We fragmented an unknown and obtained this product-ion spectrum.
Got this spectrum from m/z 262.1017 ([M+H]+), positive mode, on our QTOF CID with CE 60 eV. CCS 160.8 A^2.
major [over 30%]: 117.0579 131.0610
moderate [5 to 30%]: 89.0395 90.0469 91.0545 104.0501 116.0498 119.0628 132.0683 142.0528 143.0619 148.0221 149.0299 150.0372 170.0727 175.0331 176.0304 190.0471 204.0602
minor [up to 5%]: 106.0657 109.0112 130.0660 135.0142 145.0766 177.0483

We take [M+H]+, so the intact neutral weighs 262.1017 - 1.0073 = 261.0944 Da.
At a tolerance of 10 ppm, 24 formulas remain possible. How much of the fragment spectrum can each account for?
C10H16FN3O2S -1.2 ppm, 56%
C8H10F3N7 -2.1 ppm, 64%
C11H20NO2PS -3.1 ppm, 52%
C13H15N3OS +3.2 ppm, 81%
C10H13F2N3O3 +7.4 ppm, 54%
Only C13H15N3OS explains m/z 175.0331, assigning it to C9H7N2S+; C8H10F3N7 does not.
Final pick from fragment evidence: C13H15N3OS, at +3.2 ppm, RDBE 8.
My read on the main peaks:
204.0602 C10H10N3S+, loss of C3H6O
177.0483 C9H9N2S+, loss of C4H7NO
175.0331 C9H7N2S+, loss of morpholine (C4H9NO)
135.0142 C7H5NS+, loss of C6H11N2O
Give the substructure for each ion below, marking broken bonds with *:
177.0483 *c1nc(-c2cccnc2C)cs1
175.0331 *c1nc(-c2cccnc2C)cs1
Pretty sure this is Cc1ncccc1-c1csc(N2CCOCC2)n1 - formula checks out as C13H15N3OS.
